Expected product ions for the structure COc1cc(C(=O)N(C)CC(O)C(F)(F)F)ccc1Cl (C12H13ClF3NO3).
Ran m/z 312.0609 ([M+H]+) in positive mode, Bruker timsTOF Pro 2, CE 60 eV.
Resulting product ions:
M/Z|Relative|annotation
75.023|214|C6H3+
77.039|932|C6H5+
111.000|849|C6H4Cl+
125.987|1000|C6H3ClO+
141.011|266|C7H6ClO+
169.006|142|
